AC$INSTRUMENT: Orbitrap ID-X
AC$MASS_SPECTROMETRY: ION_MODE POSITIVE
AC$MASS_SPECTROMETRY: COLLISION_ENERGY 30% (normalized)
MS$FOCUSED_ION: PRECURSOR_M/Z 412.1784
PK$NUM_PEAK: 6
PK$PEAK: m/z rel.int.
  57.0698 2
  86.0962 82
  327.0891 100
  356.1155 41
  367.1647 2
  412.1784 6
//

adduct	[M+H]+
formula	C23H26ClN3O2
groups	lactam, benzene ring, imidazole, aryl chloride
smiles	CC(C)(C)N1CC(c2nc3ccccc3n2CCOc2ccccc2Cl)CC1=O
